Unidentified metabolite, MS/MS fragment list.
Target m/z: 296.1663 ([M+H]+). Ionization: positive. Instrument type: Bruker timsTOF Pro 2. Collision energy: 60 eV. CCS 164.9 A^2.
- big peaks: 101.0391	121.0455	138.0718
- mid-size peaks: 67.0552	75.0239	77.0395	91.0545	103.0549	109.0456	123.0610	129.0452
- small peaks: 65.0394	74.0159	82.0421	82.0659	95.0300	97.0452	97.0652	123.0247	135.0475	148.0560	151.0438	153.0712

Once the [M+H]+ adduct is accounted for, M = 296.1663 - 1.0073 = 295.1590 Da.
Filtering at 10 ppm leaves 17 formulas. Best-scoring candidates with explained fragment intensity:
C16H22FNO3 +2.2 ppm, 94%
C12H21N7S +3.8 ppm, 47%
C16H25NO2S -5.3 ppm, 56%
C14H19F2N5 -6.2 ppm, 87%
Flag: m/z 151.0438 has no C14H19F2N5-derived formula; C16H22FNO3 gives C8H6FNO+.
Top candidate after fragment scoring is C16H22FNO3 at +2.2 ppm with RDBE 6.
Proposed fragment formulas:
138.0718 C8H9FN+, loss of C8H14O3
123.0610 C8H8F+, loss of C8H15NO3
121.0455 C8H6F+, loss of C8H17NO3
109.0456 C7H6F+, loss of C9H17NO3; fluorobenzyl
101.0391 C8H5+, loss of C8H18FNO3
82.0659 C5H8N+, loss of C11H15FO3
67.0552 C5H7+, loss of C11H16FNO3
Parts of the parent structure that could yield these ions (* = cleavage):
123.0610 *C(*)(C)c1ccccc1F
121.0455 *C(*)(C)c1ccccc1F
82.0659 *NC1CCCC1*
67.0552 *C1CCCC1*
Final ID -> COC1CCCC1NC(=O)C(C)(OC)c1ccccc1F | C16H22FNO3
